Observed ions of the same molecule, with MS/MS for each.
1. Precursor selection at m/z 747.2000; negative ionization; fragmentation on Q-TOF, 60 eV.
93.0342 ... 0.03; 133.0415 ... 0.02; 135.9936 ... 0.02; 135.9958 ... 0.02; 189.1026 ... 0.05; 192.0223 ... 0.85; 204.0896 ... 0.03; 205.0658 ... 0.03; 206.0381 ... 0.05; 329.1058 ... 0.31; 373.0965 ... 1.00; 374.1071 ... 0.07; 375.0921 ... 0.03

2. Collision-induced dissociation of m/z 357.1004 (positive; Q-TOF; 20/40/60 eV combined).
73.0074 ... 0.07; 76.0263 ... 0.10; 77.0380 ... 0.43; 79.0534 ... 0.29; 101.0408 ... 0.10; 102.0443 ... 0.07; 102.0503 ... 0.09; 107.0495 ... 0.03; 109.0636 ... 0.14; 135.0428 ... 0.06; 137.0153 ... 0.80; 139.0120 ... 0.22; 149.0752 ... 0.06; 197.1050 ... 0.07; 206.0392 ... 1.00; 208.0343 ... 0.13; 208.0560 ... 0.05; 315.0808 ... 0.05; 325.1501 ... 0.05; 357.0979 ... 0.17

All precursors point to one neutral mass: 374.1036 from 747.2000 as [2M-H]-, 374.1037 from 357.1004 as [M+H-H2O]+.
Formula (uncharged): C19H19ClN2O4
Which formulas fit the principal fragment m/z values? from the [2M-H]- precursor, 373.0965 C19H18ClN2O4-, 329.1058 C18H18ClN2O2-, 206.0381 C11H9ClNO-, 192.0223 C10H7ClNO-, 189.1026 C11H13N2O-
2D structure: Cc1nc(CNC(=O)C2CC3(C2)CC3C(=O)O)oc1-c1ccc(Cl)cc1
What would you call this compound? 5-({[5-(4-chlorophenyl)-4-methyl-1,3-oxazol-2-yl]methyl}carbamoyl)spiro[2.3]hexane-1-carboxylic acid
